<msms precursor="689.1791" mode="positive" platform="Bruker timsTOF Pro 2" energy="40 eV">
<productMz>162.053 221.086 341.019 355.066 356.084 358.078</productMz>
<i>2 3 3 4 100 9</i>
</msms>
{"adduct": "[2M+Na]+", "formula": "C16H16FN3O2S"}
